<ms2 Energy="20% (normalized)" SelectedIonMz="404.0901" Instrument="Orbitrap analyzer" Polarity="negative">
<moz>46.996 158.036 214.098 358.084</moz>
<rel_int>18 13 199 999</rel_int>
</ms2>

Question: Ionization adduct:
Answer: [M+HCOO]-
Question: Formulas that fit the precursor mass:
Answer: C21H9N7 (-0.1 ppm), C16H20F2NO2PS (-0.4 ppm), C15H16F3N3O2S (+1.0 ppm), C14H27Cl2NOS2 (+2.2 ppm), C9H19Cl2F4N5O (+4.5 ppm); 56 CHNOPSFCl formulas within 5 ppm
Question: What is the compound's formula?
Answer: C15H16F3N3O2S
Question: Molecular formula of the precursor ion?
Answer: C16H17F3N3O4S-
Question: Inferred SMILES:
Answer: CSCC(C)(C)C(=O)Nc1ccc(-c2noc(C(F)(F)F)n2)cc1
